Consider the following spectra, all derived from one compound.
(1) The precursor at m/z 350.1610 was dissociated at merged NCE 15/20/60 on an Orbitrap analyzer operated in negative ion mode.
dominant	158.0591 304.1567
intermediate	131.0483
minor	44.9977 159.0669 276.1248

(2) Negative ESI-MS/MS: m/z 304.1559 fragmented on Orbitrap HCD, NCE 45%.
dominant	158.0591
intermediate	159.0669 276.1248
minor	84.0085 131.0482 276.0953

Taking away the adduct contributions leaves 305.1628 from 350.1610 as [M+HCOO]-; 305.1632 from 304.1559 as [M-H]-.
formula	C18H19N5
fragments	from the [M+HCOO]- precursor, 304.1567 C18H18N5-; 159.0669 C8H7N4-; 158.0591 C8H6N4-
smiles	c1cc(NCc2ccc(C3CCC3)nc2)cc(-c2ncn[nH]2)c1
